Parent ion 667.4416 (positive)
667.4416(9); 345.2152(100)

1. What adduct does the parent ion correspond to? [2M+Na]+
2. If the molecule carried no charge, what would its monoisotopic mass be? 322.2256
3. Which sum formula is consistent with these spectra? C18H30N2O3
4. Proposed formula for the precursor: C36H60N4NaO6+
5. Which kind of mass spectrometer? Bruker timsTOF Pro 2
6. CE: 20 eV
7. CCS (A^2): 255.7
